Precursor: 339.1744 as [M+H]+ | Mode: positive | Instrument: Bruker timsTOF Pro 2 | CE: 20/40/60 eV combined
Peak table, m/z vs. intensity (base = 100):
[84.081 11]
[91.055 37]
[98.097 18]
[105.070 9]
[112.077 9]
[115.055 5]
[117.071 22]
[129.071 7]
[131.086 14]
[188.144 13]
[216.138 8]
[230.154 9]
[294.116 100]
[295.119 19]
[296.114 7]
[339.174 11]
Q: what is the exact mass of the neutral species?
338.1664
Report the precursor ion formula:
C17H27N2O3S+
Interpreted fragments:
294.116 C15H20NO3S+; 131.086 C10H11+; 117.071 C9H9+; 98.097 C6H12N+; 91.055 C7H7+
Fragment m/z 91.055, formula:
C7H7+
What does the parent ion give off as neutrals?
C2H7N (dimethylamine or ethylamine) to 294.116
Identify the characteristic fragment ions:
91.055 = benzyl/tropylium; 84.081 = tetrahydropyridinium (piperidine type)
Determine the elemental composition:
C17H26N2O3S
Double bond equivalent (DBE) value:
6
Which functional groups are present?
amide, sulfonamide, benzene ring, piperidine
Molecular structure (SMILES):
CN(C)S(=O)(=O)CC(=O)N1CCCCC1CCc1ccccc1
